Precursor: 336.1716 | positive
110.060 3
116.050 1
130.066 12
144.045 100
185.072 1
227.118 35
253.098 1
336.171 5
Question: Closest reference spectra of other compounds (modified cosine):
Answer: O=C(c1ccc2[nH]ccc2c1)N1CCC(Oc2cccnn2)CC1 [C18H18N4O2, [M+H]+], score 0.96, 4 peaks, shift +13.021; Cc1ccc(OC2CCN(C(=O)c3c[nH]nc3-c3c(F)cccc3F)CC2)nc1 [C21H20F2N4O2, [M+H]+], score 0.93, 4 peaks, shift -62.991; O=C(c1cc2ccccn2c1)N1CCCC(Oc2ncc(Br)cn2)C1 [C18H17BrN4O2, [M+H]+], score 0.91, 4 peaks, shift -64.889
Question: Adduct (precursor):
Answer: [M+H]+
Question: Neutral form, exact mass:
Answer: 335.1634
Question: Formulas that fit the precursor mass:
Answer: C15H24F3N3S (+0.1 ppm), C13H26F4NO2P (+1.8 ppm), C12H23ClFN7O (+2.0 ppm), C20H21N3O2 (+2.8 ppm), C13H18FN9O (+7.4 ppm); 36 CHNOPSFCl formulas within 10 ppm
Question: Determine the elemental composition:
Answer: C20H21N3O2
Question: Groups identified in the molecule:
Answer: amide, benzene ring, pyridine, indole, piperidine
Question: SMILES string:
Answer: Cc1ccc(OC2CCN(C(=O)c3cccc4[nH]ccc34)CC2)nc1
Question: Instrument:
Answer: Bruker timsTOF Pro 2
Question: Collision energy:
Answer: 20 eV
Question: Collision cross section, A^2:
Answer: 177.7
